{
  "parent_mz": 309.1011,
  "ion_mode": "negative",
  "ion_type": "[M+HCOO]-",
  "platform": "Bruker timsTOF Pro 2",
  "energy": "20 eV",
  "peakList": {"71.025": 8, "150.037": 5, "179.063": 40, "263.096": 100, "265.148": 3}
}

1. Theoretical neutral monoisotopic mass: 264.1023
2. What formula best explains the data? C12H13FN4O2
3. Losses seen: CH2O2 (formic acid from the adduct) to 263.096
4. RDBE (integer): 8
5. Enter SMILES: Cc1noc(CNC(=O)NCc2ccc(F)cc2)n1
